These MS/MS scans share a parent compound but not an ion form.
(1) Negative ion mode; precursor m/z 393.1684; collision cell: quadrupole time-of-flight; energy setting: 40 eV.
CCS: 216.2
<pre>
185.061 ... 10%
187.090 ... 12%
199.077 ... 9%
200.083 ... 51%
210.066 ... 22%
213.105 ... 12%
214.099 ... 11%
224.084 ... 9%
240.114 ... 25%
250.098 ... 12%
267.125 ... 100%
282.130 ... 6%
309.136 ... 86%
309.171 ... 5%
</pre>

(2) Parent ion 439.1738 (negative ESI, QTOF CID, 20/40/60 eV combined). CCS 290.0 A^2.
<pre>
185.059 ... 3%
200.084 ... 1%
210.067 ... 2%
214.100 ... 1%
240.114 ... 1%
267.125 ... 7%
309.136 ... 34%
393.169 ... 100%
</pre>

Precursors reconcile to 394.1757 from 393.1684 as [M-H]-; 394.1756 from 439.1738 as [M+HCOO]-.
1. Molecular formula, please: C20H22N6O3
2. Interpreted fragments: from the [M-H]- precursor, 309.136 C17H17N4O2-; 267.125 C15H15N4O-; 240.114 C14H14N3O-; 210.066 C12H8N3O-; 200.083 C11H10N3O-
3. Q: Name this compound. N-{1-[2-(4-methoxyphenyl)pyrimidin-4-yl]-3-(3-methyl-1,2,4-oxadiazol-5-yl)pyrrolidin-3-yl}acetamide
4. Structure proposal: COc1ccc(-c2nccc(N3CCC(NC(C)=O)(c4nc(C)no4)C3)n2)cc1
